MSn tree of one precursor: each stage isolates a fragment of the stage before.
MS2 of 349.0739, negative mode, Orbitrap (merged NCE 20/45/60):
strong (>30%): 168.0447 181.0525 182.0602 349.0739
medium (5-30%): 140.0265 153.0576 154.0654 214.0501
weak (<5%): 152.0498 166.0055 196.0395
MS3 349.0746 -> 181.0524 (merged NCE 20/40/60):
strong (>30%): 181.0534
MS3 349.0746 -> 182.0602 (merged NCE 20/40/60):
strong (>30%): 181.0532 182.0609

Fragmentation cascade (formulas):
C20H14ClN2O2- -(C11H4O2)-> C9H10ClN2-
C20H14ClN2O2- -(C8H6ClNO)-> C12H8NO-
In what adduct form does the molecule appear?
[M-H]-
What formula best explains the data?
C20H15ClN2O2
SMILES:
Cc1cc(Cl)ccc1NC(=O)CN1C(=O)c2cccc3cccc1c23
